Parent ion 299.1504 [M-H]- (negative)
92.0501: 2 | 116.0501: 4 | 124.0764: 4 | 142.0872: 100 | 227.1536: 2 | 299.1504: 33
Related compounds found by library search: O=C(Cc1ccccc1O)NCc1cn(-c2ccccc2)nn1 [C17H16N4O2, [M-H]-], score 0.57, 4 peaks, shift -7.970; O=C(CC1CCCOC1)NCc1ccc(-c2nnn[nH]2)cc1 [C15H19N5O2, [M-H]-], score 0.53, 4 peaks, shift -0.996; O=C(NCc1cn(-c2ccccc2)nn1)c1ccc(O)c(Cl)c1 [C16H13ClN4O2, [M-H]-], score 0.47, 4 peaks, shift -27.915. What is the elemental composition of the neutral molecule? C16H20N4O2. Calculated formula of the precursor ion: C16H19N4O2-. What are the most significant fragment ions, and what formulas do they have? 142.0872 C7H12NO2-; 124.0764 C7H10NO-. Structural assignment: O=C(O)CCC1CCCN1Cc1cn(-c2ccccc2)nn1. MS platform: Bruker timsTOF Pro 2. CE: 20/40/60 eV combined. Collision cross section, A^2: 182.1.
